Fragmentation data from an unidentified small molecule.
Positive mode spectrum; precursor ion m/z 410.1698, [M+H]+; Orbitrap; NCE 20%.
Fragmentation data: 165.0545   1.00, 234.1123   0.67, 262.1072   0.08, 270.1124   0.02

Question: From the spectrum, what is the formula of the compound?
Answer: C22H23N3O5
Question: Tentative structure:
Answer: COc1ccc(-c2noc(C3CCCN3C(=O)c3c(OC)cccc3OC)n2)cc1
Question: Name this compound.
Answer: 5-[1-(2,6-DIMETHOXYBENZOYL)PYRROLIDIN-2-YL]-3-(4-METHOXYPHENYL)-1,2,4-OXADIAZOLE
